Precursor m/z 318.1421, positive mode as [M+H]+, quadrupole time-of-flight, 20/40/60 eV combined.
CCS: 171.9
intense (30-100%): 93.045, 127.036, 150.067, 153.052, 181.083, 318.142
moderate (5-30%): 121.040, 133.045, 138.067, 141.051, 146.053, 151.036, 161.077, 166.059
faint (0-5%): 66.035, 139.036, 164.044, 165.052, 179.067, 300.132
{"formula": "C17H17F2N3O", "smiles": "Cc1nccnc1C(=O)N1CCC(c2ccc(F)c(F)c2)C1C"}
